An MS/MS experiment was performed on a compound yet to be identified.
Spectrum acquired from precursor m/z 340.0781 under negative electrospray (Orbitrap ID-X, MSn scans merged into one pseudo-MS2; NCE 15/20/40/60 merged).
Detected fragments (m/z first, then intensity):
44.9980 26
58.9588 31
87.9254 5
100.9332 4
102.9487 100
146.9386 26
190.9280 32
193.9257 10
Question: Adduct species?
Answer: [M+Cl]-
Question: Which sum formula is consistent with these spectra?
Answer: C16H19NO3S
Question: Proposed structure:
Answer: O=C(NCC(O)c1ccoc1)C1(c2cccs2)CCCC1
